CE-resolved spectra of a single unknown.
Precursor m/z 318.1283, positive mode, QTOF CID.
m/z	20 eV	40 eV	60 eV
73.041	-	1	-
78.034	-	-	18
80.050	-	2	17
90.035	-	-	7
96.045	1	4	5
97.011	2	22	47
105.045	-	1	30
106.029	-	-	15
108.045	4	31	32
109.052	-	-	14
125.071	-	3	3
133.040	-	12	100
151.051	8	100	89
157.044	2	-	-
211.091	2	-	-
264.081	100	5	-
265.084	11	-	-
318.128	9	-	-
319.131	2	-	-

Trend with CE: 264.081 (C12H14N3O2S+) dominant early, 133.040 (C7H5N2O+) dominant late.
1. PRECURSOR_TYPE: [M+H]+
2. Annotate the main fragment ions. 264.081 C12H14N3O2S+, 151.051 C7H7N2O2+, 133.040 C7H5N2O+, 109.052 C6H7NO+, 108.045 C6H6NO+, 106.029 C6H4NO+, 105.045 C6H5N2+, 97.011 C5H5S+
3. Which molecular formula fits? C16H19N3O2S
4. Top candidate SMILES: O=C(NCc1ccc(OCC2CC2)nc1)NCc1cccs1
